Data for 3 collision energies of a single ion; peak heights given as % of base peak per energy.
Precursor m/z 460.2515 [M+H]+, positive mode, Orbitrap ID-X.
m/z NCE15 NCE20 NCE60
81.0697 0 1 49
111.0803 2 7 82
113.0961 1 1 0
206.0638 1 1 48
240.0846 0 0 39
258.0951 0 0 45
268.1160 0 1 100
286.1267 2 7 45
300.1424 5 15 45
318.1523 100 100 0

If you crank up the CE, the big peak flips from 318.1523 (C18H24NO2S+) to 268.1160 (C17H18NS+).
1. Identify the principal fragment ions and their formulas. 318.1523 C18H24NO2S+; 300.1424 C18H22NOS+; 286.1267 C17H20NOS+; 268.1160 C17H18NS+; 258.0951 C15H16NOS+; 240.0846 C15H14NS+; 206.0638 C11H12NOS+; 111.0803 C7H11O+
2. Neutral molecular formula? C26H37NO4S
3. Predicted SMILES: COC1CCC(N(C(=O)C2CCC(C)CC2)c2cc(C3=CCCCC3)sc2C(=O)O)CC1
